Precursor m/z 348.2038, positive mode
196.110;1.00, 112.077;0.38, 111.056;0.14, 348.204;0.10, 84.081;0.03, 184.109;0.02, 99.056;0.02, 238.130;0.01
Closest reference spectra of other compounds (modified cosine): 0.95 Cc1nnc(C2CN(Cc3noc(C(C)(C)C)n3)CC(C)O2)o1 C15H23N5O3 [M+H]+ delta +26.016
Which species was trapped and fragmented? [M+H]+
Formula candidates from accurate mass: C17H25N5O3 (+2.3 ppm), C11H27F2N5O5 (-4.3 ppm), C11H26N9O2P (+5.2 ppm), C17H28ClF2N3 (+7.3 ppm); 23 CHNOPSFCl formulas within 10 ppm
Elemental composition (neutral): C17H25N5O3
Identify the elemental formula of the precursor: C17H26N5O3+
Major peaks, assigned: 196.110 C9H14N3O2+, 112.077 C6H10NO+, 111.056 C5H7N2O+
Q: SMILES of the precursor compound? Cc1nnc(C2CN(Cc3noc(C4CCCCC4)n3)CC(C)O2)o1
Instrument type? Bruker timsTOF Pro 2
Which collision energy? 20/40/60 eV combined
Collision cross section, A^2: 182.9
